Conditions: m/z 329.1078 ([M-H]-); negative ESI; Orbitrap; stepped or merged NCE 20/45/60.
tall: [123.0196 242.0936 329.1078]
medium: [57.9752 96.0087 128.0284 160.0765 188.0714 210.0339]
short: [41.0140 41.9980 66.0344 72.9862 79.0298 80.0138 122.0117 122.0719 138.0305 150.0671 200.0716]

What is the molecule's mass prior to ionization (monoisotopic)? 330.1150
Molecular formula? C16H18N4O2S
Major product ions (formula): 210.0339 C8H8N3O2S-, 188.0714 C11H10NO2-, 123.0196 C5H3N2O2-
Structural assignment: N(C(=O)C1CC(=O)N(c2cccc(C)c2)C1)c1nnc(CC)s1
